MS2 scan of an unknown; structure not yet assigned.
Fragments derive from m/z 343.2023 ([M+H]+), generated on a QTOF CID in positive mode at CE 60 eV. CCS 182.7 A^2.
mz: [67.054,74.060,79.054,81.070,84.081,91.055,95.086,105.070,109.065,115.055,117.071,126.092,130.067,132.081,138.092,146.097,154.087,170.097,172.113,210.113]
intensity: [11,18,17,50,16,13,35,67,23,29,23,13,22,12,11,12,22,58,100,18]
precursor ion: C20H27N2O3+
fragments: 172.113 C12H14N+; 170.097 C12H12N+; 105.070 C8H9+
formula: C20H26N2O3
rdbe: 9
smiles: O=C1CC2(CCCC2)C(=O)N1CC(O)CN1CCc2ccccc2C1
name: 2-[2-hydroxy-3-(1,2,3,4-tetrahydroisoquinolin-2-yl)propyl]-2-azaspiro[4.4]nonane-1,3-dione
